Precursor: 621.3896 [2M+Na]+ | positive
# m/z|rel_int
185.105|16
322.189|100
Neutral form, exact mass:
299.1998
Give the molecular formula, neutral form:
C18H25N3O
What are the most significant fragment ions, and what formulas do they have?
322.189 C18H25N3NaO+; 185.105 C10H14N2Na+
Which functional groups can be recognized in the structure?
urea; pyridine; pyrrolidine
Output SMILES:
Cc1cccc(C2CCCN2C(=O)NC2CC3CCC2C3)n1
Instrument:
Bruker timsTOF Pro 2
Collision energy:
stepped 20/40/60 eV
CCS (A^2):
251.0
